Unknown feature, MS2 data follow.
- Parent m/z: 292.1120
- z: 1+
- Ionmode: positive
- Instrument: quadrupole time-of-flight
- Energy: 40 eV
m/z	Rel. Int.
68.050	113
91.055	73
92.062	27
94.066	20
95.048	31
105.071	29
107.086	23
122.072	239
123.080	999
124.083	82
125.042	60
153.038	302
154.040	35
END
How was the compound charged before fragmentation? [M+H]+. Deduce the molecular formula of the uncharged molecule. C14H17N3O2S. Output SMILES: Cc1ccc(S(=O)(=O)Cc2nc(C3CC3)n[nH]2)cc1C.
